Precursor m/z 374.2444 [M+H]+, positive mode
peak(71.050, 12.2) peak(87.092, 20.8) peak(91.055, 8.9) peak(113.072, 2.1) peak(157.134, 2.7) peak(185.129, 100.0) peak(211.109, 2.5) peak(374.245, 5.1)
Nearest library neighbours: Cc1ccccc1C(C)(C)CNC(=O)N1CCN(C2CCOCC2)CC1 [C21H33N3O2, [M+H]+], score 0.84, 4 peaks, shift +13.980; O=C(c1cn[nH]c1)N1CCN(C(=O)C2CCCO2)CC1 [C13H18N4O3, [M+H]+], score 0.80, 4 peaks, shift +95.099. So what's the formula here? C21H31N3O3. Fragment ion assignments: 185.129 C9H17N2O2+; 91.055 C7H7+; 87.092 C4H11N2+; 71.050 C4H7O+. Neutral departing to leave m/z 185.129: C12H15NO. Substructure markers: 91.055 = benzyl/tropylium. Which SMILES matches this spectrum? C(C)CC(Cc1ccccc1)NC(=O)N1CCN(C(=O)C2CCCO2)CC1. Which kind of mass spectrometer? Bruker timsTOF Pro 2. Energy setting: 20/40/60 eV combined. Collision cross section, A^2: 189.1.
